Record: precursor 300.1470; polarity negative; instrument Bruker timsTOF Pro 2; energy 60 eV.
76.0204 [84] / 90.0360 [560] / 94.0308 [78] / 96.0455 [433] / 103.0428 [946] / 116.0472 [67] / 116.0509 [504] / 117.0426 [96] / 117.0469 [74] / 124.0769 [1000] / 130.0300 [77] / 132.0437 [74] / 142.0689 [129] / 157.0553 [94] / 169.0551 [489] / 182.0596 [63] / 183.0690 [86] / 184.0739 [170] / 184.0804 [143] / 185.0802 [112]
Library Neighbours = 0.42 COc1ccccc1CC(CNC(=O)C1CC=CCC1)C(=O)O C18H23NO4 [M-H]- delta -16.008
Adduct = [M-H]-
Neutral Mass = 301.1539
Formula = C15H19N5O2
Precursor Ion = C15H18N5O2-
Fragments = 142.0689 C10H8N-; 124.0769 C7H10NO-; 103.0428 C7H5N-; 96.0455 C5H6NO-; 94.0308 C5H4NO-; 90.0360 C6H4N-; 76.0204 C5H2N-
Smiles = COCCC1(C(=O)Nc2ccc(-c3nnn[nH]3)cc2)CCC1
Name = 1-(2-methoxyethyl)-N-[4-(1H-1,2,3,4-tetrazol-5-yl)phenyl]cyclobutane-1-carboxamide
